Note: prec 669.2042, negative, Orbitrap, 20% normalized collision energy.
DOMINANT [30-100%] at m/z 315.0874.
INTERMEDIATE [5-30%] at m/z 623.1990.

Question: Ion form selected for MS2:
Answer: [M+HCOO]-
Question: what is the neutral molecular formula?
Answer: C29H36O15
Question: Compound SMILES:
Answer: COc1ccc(C2CC(=O)c3c(O)cc(OC4OC(COC5OC(C)C(O)C(O)C5O)C(O)C(O)C4O)cc3O2)cc1OC
Question: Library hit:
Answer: Methyl hesperidin
